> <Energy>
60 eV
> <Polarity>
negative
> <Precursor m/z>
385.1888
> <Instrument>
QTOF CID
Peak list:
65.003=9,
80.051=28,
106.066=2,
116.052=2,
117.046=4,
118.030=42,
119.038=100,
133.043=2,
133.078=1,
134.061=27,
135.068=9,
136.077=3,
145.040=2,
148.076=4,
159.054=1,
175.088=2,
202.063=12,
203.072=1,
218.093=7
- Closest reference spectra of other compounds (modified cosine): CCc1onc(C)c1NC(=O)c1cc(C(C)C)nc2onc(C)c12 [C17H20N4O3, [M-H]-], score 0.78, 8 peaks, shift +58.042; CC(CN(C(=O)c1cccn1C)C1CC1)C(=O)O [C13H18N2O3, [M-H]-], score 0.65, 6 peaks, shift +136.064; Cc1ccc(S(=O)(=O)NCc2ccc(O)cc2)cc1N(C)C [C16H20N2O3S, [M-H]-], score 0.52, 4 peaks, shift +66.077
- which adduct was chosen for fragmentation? [M-H]-
- Possible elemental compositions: C20H26N4O4 (+1.7 ppm), C12H30N6O6S (+3.4 ppm), C17H36ClFN2S2 (-8.2 ppm), C16H36ClN2O2PS (+9.6 ppm), C16H30N6OS2 (+9.9 ppm); 78 CHNOPSFCl formulas within 10 ppm
- Formula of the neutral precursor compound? C20H26N4O4
- Assigned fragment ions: 134.061 C8H8NO-; 118.030 C7H4NO-; 80.051 C5H6N-
- Which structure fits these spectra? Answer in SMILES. Cc1noc2nc(C(C)C)cc(C(=O)NC3CCC(=O)NC3C3CCCO3)c12
